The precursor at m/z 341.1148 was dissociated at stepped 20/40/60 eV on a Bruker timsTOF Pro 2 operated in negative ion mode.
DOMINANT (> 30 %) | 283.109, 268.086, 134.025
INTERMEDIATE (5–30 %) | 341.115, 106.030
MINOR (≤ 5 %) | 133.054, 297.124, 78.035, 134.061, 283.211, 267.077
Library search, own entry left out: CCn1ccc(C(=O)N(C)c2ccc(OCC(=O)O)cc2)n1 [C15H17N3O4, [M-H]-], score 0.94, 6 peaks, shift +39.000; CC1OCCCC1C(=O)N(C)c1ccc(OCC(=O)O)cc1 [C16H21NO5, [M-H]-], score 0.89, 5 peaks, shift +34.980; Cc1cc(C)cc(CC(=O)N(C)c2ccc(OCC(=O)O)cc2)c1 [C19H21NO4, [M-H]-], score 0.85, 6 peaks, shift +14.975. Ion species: [M-H]-. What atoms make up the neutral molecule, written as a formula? C18H18N2O5. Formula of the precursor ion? C18H17N2O5-. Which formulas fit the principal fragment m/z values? 283.109 C16H15N2O3-, 268.086 C15H12N2O3-, 134.025 C7H4NO2-, 133.054 C8H7NO-, 106.030 C6H4NO-. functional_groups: carboxylic acid; amide; benzene ring; pyridine. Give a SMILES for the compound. CN(C(=O)c1cc(C2CC2)[nH]c(=O)c1)c1ccc(OCC(=O)O)cc1.
